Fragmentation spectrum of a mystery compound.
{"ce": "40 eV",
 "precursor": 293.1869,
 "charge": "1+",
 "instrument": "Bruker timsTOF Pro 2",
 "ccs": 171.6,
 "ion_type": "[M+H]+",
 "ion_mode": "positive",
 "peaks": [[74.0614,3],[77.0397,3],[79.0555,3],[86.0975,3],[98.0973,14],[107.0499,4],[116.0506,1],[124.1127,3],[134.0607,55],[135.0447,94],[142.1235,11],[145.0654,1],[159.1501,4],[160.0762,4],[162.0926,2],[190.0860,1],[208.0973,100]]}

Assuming [M+H]+, subtracting the adduct gives 293.1869 - 1.0073 = 292.1796 Da for the neutral.
Mass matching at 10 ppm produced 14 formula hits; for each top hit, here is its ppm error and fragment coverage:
C16H24N2O3 +3.2 ppm, 63%
C11H25ClN6O +6.1 ppm, 44%
C10H25N6O2P +6.7 ppm, 44%
In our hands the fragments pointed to C16H24N2O3: +3.2 ppm, RDBE 6.
Proposed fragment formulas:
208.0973 C11H14NO3+, loss of piperidine (C5H11N)
160.0762 C10H10NO+, loss of C6H15NO2
159.1501 C8H19N2O+, loss of C8H6O2
142.1235 C8H16NO+, loss of C8H9NO2
135.0447 C8H7O2+, loss of C8H18N2O
134.0607 C8H8NO+, loss of C8H17NO2
107.0499 C7H7O+, loss of C9H18N2O2
98.0973 C6H12N+, loss of C10H13NO3
86.0975 C5H12N+, loss of C11H13NO3
Structural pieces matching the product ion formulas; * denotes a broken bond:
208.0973 *CC(CO)NC(=O)c1cccc(C)c1O
159.1501 *NC(CO)CN1CCCCC1
142.1235 *C(CO)CN1CCCCC1
135.0447 *C(=O)c1cccc(C)c1O
These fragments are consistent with 2-hydroxy-N-[1-hydroxy-3-(piperidin-1-yl)propan-2-yl]-3-methylbenzamide, C16H24N2O3 (Cc1cccc(C(=O)NC(CO)CN2CCCCC2)c1O).
